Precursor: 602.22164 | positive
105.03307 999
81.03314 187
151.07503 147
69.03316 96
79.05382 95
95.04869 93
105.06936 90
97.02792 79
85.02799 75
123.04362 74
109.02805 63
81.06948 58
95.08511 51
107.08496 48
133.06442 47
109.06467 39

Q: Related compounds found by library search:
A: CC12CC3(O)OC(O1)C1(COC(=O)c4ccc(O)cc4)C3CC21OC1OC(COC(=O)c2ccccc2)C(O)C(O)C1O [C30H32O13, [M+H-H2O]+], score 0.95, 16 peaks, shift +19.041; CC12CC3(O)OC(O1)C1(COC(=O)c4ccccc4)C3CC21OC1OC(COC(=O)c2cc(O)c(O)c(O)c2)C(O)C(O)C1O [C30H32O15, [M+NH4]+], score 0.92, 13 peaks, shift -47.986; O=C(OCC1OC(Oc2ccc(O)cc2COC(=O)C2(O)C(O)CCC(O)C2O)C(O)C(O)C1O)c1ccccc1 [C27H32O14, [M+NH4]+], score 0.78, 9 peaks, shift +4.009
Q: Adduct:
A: [M+NH4]+
Q: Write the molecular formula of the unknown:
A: C30H32O12
Q: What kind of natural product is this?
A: Terpenoids > Monoterpenoids > Pinane monoterpenoids
Q: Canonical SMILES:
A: CC12CC3(O)OC(O1)C1(COC(=O)c4ccccc4)C3CC21OC1OC(COC(=O)c2ccccc2)C(O)C(O)C1O
Q: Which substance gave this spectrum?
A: Benzoylpaeoniflorin
Q: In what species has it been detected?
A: Paeonia lactiflora, Paeonia emodi, Paeonia rockii and 5 more
Q: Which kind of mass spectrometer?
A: Orbitrap ID-X
Q: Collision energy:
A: 60% (normalized)
